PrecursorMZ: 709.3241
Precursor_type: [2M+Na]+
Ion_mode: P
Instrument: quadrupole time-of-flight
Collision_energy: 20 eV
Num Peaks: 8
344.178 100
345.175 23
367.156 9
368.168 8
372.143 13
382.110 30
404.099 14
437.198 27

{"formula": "C22H21N3O"}
